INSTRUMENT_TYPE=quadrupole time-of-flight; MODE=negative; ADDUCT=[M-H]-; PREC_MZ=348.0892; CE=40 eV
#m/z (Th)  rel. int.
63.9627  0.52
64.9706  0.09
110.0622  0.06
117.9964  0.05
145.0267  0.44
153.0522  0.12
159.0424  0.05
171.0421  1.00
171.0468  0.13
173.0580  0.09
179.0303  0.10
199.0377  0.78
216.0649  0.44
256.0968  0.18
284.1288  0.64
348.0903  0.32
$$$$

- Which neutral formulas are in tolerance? C10H22ClFN3O5P (-1.4 ppm), C15H18F3NO3S (+1.5 ppm), C9H19F3N5O2PS (+4.5 ppm); 91 CHNOPSFCl formulas within 10 ppm
- Formula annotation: C15H18F3NO3S
- Key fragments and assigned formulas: 284.1288 C15H17F3NO-, 216.0649 C10H9F3NO-, 199.0377 C10H6F3O-, 171.0421 C9H6F3-, 153.0522 C9H7F2-, 145.0267 C7H4F3-, 64.9706 HO2S-, 63.9627 O2S-
- NEUTRAL_LOSSES: O2S (sulfur dioxide) to 284.1288
- Candidate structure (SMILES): O=C(CCc1cccc(C(F)(F)F)c1)NC1CCS(=O)(=O)CC1
